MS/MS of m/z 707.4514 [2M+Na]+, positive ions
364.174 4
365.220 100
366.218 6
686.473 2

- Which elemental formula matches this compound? C21H30N2O2
- Fragmentation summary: 365.220 C21H30N2NaO2+
- Instrument: Bruker timsTOF Pro 2
- Energy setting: 20 eV
- CCS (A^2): 268.8
